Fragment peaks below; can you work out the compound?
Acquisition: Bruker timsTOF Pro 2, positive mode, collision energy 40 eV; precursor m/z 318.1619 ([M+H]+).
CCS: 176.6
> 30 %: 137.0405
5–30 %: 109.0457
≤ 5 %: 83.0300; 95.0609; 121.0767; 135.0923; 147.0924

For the [M+H]+ case the neutral comes to 318.1619 - 1.0073 = 317.1546 Da.
formula_candidates=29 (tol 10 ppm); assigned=C17H20FN3O2; error=+2.1 ppm; rdbe=9
Product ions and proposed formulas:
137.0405 C8H6FO+, loss of C9H15N3O
109.0457 C7H6F+, loss of C10H15N3O2; fluorobenzyl
Q: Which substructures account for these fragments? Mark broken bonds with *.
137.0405 *C(=O)c1cccc(C)c1F
109.0457 *c1cccc(C)c1F
The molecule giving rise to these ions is Cc1cccc(C(=O)N2CC(CO)C(c3cnn(C)c3)C2)c1F (C17H20FN3O2).
